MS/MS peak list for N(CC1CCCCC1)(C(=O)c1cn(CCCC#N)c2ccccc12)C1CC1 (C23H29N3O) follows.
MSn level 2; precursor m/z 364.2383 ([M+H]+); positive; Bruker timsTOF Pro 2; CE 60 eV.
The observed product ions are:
mass/charge | norm. int.
116.050 | 45
130.066 | 16
143.037 | 36
143.074 | 8
144.045 | 93
211.088 | 100
